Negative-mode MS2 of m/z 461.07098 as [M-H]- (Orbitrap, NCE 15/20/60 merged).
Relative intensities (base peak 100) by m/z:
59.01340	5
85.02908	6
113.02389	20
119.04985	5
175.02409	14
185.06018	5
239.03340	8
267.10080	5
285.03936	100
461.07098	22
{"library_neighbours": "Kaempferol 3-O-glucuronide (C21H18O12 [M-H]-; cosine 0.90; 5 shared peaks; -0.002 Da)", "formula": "C21H18O12", "fragments": "285.03936 C15H9O6-; 175.02409 C6H7O6-; 113.02389 C5H5O3-", "smiles": "O=C(O)C1OC(Oc2cc3oc(-c4ccc(O)cc4)cc(=O)c3c(O)c2O)C(O)C(O)C1O", "name": "Scutellarin"}
